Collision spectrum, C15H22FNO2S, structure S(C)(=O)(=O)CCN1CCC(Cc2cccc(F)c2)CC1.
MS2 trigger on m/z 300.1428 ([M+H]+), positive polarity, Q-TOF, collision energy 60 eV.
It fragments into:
dominant (>30%): 109.0452 | intermediate (5-30%): 70.0650; 82.0650; 96.0812; 115.0547; 135.0607; 147.0605; 192.1190
Ion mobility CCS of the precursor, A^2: 173.0
